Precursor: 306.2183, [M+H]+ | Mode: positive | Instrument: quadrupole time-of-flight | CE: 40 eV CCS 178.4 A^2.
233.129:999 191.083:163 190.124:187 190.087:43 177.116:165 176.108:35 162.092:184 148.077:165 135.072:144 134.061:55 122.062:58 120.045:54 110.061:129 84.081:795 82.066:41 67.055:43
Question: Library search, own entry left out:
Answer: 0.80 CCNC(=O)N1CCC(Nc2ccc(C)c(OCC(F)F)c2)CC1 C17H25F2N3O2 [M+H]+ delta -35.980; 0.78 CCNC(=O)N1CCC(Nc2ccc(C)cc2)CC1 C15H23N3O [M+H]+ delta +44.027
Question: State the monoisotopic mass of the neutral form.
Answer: 305.2103
Question: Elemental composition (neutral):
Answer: C17H27N3O2
Question: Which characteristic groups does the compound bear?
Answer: aniline nitrogen, urea, benzene ring, piperidine
Question: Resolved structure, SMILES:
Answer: CCCOc1cccc(NC2CCN(C(=O)NCC)CC2)c1
